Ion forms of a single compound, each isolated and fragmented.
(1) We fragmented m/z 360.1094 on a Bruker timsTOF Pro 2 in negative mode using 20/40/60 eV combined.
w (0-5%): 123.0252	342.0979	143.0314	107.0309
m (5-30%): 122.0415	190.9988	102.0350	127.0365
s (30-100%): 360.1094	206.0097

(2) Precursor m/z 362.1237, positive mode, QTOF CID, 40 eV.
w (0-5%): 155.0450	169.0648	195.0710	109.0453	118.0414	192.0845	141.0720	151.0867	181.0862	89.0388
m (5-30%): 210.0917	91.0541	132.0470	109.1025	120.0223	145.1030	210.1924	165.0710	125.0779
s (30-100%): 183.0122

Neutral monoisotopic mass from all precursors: 361.1167 from 360.1094 as [M-H]-, 361.1164 from 362.1237 as [M+H]+.
1. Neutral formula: C16H21F2NO4S
2. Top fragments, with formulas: from the [M-H]- precursor, 206.0097 C7H6F2NO2S-, 190.9988 C7H5F2O2S-, 127.0365 C7H5F2-
3. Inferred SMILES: O=C(O)C1CCCCCCC1NS(=O)(=O)c1ccc(C(F)F)cc1
